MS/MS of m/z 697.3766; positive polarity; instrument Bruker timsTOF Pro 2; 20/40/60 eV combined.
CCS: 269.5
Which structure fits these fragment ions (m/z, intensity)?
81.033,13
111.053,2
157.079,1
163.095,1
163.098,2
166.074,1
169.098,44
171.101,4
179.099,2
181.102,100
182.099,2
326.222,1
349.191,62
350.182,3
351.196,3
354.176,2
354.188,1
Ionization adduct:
[2M+H]+
Monoisotopic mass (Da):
348.1838
So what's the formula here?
C22H24N2O2
Exercise: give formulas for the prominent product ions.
349.191 C22H25N2O2+, 181.102 C14H13+, 169.098 C8H13N2O2+, 81.033 C5H5O+
What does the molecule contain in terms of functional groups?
amide, secondary amine, benzene ring, furan
Structure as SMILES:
CC(NCC(=O)N(C)Cc1ccco1)c1ccc(-c2ccccc2)cc1
